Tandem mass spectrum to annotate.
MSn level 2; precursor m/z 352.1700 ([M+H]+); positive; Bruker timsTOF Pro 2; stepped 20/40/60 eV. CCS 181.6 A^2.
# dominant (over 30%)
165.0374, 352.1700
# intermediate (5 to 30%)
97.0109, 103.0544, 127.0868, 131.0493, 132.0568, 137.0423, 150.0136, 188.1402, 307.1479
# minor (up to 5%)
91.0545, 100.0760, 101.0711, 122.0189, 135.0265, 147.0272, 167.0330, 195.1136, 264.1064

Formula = C17H25N3O3S
Smiles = Cc1ccsc1C1CC1C(=O)N1CCOC(CN(C)CC(N)=O)C1
